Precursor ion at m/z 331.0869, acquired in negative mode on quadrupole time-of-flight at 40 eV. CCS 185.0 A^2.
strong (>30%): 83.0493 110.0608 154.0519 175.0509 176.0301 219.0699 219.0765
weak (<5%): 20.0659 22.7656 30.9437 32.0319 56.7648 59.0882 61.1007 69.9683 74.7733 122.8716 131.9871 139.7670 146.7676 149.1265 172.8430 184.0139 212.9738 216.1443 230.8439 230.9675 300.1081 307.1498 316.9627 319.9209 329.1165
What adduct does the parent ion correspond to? [M-H]-
Determine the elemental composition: C15H16N4O3S
Common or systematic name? 2-(4-{thieno[2,3-d]pyrimidin-4-yl}piperazine-1-carbonyl)cyclopropane-1-carboxylic acid
Output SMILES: c12ccsc1ncnc2N1CCN(C(=O)C2CC2C(=O)O)CC1
